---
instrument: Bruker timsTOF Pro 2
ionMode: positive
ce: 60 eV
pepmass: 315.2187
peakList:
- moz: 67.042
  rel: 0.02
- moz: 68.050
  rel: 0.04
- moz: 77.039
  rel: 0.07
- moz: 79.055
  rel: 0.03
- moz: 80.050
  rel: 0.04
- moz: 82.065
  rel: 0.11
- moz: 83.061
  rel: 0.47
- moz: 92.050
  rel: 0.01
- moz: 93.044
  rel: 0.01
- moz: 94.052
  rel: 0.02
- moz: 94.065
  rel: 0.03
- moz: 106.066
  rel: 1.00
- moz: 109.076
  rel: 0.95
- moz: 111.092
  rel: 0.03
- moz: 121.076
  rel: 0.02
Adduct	[M+H]+
Neutral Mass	314.2107
Precursor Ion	C18H27N4O+
Fragments	109.076 C6H9N2+, 106.066 C7H8N+, 94.065 C6H8N+, 83.061 C4H7N2+, 79.055 C6H7+, 77.039 C6H5+
Diagnostic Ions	77.039 = phenyl
Formula	C18H26N4O
Rdbe	8
Groups	amide; secondary amine; benzene ring; pyrazole
Smiles	CC(=O)Nc1ccc(CNC(C)c2cnn(C(C)C)c2C)cc1
